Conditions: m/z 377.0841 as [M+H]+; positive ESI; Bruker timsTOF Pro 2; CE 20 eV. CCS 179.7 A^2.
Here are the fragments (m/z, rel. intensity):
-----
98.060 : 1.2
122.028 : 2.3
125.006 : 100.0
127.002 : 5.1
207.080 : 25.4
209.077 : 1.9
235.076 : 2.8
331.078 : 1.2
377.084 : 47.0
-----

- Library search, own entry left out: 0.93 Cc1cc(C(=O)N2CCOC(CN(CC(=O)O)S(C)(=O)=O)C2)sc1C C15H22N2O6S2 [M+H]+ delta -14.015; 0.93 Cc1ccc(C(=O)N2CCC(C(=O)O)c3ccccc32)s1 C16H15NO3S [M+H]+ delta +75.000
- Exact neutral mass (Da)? 376.0763
- Candidate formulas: C14H20N2O6S2 (+1.4 ppm), C15H10F6N4O (+2.5 ppm), C13H7F3N10O (+3.1 ppm), C9H21ClN6O4S2 (+3.7 ppm); 169 CHNOPSFCl formulas within 10 ppm
- Determine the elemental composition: C14H20N2O6S2
- Major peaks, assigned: 207.080 C7H15N2O3S+; 125.006 C6H5OS+
- Suggested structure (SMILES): Cc1ccc(C(=O)N2CCOC(CN(CC(=O)O)S(C)(=O)=O)C2)s1
